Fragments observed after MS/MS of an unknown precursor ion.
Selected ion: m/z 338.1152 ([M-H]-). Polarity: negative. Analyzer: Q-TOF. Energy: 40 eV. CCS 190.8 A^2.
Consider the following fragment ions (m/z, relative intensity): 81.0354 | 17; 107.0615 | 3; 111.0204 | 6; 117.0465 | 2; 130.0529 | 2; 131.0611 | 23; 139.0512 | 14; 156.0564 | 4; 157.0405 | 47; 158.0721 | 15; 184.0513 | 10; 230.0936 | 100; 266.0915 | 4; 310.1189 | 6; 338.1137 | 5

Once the [M-H]- adduct is accounted for, M = 338.1152 + 1.0073 = 339.1225 Da.
Formula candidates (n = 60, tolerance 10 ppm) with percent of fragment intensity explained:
C18H17N3O4 +1.7 ppm, 100%
C13H18ClN7O2 +4.2 ppm, 100%
C12H18N7O3P +4.7 ppm, 100%
Parsimony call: C18H17N3O4 (+1.7 ppm, RDBE 12) beats C13H18ClN7O2, which covers the fragments equally but needs more heteroatom kinds.
Can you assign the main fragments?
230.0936 C12H12N3O2-, loss of C6H4O2
158.0721 C9H8N3-, loss of C9H8O4
157.0405 C9H5N2O-, loss of C9H11NO3
139.0512 C6H7N2O2-, loss of C12H9NO2
81.0354 C5H5O-, loss of C13H11N3O3
Explained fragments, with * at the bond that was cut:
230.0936 *Nc1cccc(-n2ccc(C(=O)OCC)n2)c1
158.0721 *Nc1cccc(-n2ccc(*)n2)c1
139.0512 *n1ccc(C(=O)OCC)n1
81.0354 *c1ccoc1C
Annotation: CCOC(=O)c1ccn(-c2cccc(NC(=O)c3ccoc3C)c2)n1, C18H17N3O4
